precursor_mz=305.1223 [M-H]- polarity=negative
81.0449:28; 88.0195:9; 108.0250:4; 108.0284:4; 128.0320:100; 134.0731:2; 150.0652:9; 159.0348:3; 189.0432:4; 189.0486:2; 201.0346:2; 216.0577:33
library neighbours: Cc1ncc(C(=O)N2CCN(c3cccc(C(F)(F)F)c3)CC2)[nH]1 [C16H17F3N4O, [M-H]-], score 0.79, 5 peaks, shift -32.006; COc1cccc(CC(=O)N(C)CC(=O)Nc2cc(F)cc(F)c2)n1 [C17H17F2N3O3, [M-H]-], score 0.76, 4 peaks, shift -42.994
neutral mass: 306.1292
formula: C15H16F2N4O
fragments: 150.0652 C7H8N3O-, 128.0320 C6H4F2N-, 81.0449 C4H5N2-
smiles: Cc1cc(C(=O)N2CCN(c3cc(F)ccc3F)CC2)[nH]n1
instrument: Bruker timsTOF Pro 2
collision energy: 40 eV
ccs: 175.1
